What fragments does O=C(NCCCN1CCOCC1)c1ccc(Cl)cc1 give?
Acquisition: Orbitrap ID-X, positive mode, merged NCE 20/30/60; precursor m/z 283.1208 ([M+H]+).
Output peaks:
m_z 138.994; intensity 1.00 | m_z 196.052; intensity 0.87 | m_z 283.121; intensity 0.47 | m_z 129.010; intensity 0.03
m_z 168.021; intensity 0.02
